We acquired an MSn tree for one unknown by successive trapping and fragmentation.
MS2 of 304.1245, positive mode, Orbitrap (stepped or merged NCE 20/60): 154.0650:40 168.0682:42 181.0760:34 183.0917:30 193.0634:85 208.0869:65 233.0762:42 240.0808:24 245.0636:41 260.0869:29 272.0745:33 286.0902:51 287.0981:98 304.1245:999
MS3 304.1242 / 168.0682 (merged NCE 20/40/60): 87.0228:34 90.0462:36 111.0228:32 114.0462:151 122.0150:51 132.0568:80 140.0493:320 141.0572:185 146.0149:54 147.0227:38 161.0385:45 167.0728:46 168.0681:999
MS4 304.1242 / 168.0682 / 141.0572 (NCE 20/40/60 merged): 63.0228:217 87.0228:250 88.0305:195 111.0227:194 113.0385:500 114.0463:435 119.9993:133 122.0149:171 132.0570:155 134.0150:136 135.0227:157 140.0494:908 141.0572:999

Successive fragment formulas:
C19H15FN3+, minus C8H7FN gives C11H8N2+, minus CHN gives C10H7N+
Question: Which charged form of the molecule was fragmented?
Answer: [M+H]+
Question: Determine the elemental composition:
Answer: C19H14FN3
Question: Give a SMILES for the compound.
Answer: Cc1ccc(-c2cc(-c3ccc(F)cc3)nc(N)c2C#N)cc1
